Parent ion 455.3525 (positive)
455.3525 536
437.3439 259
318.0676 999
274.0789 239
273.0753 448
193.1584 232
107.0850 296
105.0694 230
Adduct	[M+H-H2O]+
Formula	C30H48O4
Fragments	193.1584 C13H21O+, 107.0850 C8H11+, 105.0694 C8H9+
Class	Prenol lipids
Smiles	CC1(C)CCC2(CO)C(=C3C=CC4C5(C)CCC(O)C(C)(CO)C5CCC4(C)C3(C)CC2O)C1
Name	Saikogenin A
Instrument	Orbitrap ID-X
Collision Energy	merged NCE 20/30/60
